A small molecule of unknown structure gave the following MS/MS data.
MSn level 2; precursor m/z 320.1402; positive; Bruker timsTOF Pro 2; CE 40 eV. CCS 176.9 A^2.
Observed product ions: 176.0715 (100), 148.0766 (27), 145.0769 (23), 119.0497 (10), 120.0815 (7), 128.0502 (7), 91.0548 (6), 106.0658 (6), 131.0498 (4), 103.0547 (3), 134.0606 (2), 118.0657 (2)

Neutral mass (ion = [M+H]+): 320.1402 - 1.0073 = 319.1329 Da.
The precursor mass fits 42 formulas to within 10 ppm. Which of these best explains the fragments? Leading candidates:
C16H18FN3O3 -0.9 ppm, 100%
C10H19FN7O2P +2.3 ppm, 96%
C19H17N3O2 +2.7 ppm, 100%
C9H15F2N9O2 +3.9 ppm, 96%
C16H21N3O2S -7.9 ppm, 100%
Tied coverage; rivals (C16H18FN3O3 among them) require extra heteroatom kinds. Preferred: C19H17N3O2, +2.7 ppm, RDBE 13.
Going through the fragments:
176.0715 C10H10NO2+, loss of C9H8N2
148.0766 C9H10NO+, loss of C10H8N2O
145.0769 C9H9N2+, loss of C10H9NO2
128.0502 C9H6N+, loss of C10H12N2O2
120.0815 C8H10N+, loss of C11H8N2O2
119.0497 C8H7O+, loss of C11H11N3O
91.0548 C7H7+, loss of C12H11N3O2; benzyl/tropylium
Note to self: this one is CC(Nc1ccc2ccccc2n1)c1ccc2c(c1)NC(=O)CO2, C19H17N3O2.
